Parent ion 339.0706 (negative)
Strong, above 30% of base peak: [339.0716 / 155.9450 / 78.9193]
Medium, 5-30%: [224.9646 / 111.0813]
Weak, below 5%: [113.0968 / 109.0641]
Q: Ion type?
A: [M-H]-
Q: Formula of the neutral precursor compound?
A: C15H21BrN2O2
Q: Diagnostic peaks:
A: 78.9193 = bromide
Q: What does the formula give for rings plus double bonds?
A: 6
Q: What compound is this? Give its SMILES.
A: CC1CCCCC1OCCNC(=O)c1cncc(Br)c1
Q: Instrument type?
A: Bruker timsTOF Pro 2
Q: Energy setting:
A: 20/40/60 eV combined
Q: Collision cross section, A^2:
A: 177.8
